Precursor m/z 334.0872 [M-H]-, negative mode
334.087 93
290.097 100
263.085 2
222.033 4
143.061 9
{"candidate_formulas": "C15H17N3O4S (+1.5 ppm), C12H15F6NO3 (-3.4 ppm), C13H22NO5PS (-3.4 ppm), C9H19F2N3O6S (-5.3 ppm), C21H12F3N (+6.8 ppm); 75 CHNOPSFCl formulas within 10 ppm", "formula": "C15H17N3O4S", "neutral_losses": "CO2 (carbon dioxide) to 290.097", "groups": "carboxylic acid, sulfonamide, benzene ring, pyrrolidine, pyrazole", "smiles": "N1(S(=O)(=O)c2cnn(-c3ccccc3)c2)CCC(C)(C(=O)O)C1", "instrument": "Bruker timsTOF Pro 2", "collision_energy": "20 eV", "ccs": "172.2"}
